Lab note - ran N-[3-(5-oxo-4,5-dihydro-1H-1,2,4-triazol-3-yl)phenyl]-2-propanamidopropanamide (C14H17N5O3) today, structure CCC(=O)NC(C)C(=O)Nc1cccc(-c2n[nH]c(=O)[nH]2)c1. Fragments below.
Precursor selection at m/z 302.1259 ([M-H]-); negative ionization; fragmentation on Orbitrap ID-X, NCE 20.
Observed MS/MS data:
175.0619 999 C8H7N4O-
302.1250 647 C14H16N5O3-
246.0991 411 C11H12N5O2-
258.1247 97
